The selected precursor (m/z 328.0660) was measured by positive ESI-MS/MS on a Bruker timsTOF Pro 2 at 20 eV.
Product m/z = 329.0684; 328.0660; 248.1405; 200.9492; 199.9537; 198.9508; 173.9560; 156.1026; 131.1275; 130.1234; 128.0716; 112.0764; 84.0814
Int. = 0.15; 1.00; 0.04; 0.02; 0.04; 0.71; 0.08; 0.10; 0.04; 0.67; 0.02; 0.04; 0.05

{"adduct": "[M+H]+", "neutral_mass": "327.0582", "formula": "C13H18BrN3O2", "fragments": "248.1405 C13H18N3O2+, 198.9508 C6H4BrN2O+, 156.1026 C8H14NO2+, 130.1234 C7H16NO+, 84.0814 C5H10N+", "neutral_losses": "BrH (hydrogen bromide) to 248.1405", "smiles": "CCOCC1CCN(C(=O)Nc2ccncc2Br)C1"}
